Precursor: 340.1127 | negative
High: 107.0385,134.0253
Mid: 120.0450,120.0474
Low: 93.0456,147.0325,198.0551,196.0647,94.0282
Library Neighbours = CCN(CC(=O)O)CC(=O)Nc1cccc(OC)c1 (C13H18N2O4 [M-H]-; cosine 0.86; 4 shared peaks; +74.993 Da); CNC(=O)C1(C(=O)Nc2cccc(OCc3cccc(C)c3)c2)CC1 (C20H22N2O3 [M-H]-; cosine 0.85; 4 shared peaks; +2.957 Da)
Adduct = [M-H]-
Formula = C18H19N3O2S
Rdbe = 11
Groups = amide, thioether, benzene ring, pyridine, imidazole
Smiles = O(Cc1cn2ccccc2n1)c1cccc(NC(=O)C(C)SC)c1
Instrument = Bruker timsTOF Pro 2
Collision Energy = 60 eV
Ccs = 181.8
